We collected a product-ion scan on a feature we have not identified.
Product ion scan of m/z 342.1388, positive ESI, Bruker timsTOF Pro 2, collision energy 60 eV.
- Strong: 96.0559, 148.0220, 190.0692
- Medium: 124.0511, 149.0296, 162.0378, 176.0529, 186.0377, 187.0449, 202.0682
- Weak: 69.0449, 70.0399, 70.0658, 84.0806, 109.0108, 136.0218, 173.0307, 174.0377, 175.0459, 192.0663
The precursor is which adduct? [M+H]+. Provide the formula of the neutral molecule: C17H19N5OS. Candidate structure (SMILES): O=C(CCc1nnc[nH]1)N1CCCC(c2nc3ccccc3s2)C1. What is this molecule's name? 1-[3-(1,3-benzothiazol-2-yl)piperidin-1-yl]-3-(4H-1,2,4-triazol-3-yl)propan-1-one.
